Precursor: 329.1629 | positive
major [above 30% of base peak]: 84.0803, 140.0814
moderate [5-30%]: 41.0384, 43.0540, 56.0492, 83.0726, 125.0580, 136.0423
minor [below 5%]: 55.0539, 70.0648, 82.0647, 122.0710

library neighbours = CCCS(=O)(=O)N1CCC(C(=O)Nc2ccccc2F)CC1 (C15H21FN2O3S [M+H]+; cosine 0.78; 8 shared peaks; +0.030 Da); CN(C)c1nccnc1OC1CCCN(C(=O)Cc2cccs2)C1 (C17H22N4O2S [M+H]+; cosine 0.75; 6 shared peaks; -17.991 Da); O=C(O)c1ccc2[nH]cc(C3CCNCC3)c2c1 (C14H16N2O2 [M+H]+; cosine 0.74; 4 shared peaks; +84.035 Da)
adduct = [M+H]+
neutral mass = 328.1569
formula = C14H24N4O3S
fragments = 140.0814 C6H10N3O+; 136.0423 C4H10NO2S+; 125.0580 C5H7N3O+; 84.0803 C5H10N+; 56.0492 C3H6N+
diagnostic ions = 84.0803 = tetrahydropyridinium (piperidine type)
smiles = N1(S(=O)(=O)CCC)CCCC(Oc2nccnc2N(C)C)C1
instrument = Orbitrap ID-X
collision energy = NCE 60
